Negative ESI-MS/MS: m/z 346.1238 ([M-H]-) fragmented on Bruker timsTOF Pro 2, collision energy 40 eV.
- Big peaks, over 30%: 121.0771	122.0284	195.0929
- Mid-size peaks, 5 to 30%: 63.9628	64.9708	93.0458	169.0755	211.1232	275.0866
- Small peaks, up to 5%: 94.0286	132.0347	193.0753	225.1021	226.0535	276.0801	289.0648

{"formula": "C17H21N3O3S", "smiles": "CCN(C(=O)c1cccc(S(=O)(=O)NC(C)C)c1)c1ccncc1"}
